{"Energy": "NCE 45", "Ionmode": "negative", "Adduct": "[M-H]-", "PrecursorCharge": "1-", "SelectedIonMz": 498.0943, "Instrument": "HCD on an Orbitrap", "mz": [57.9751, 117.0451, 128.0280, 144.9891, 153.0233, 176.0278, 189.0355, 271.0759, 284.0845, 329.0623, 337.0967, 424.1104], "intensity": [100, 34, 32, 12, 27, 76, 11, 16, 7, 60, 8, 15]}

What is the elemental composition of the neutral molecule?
C22H22ClN7OS2
Structure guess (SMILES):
CCc1nnc(NC(=O)CSc2nnc(CNc3ccc(C)c(Cl)c3)n2-c2ccccc2)s1
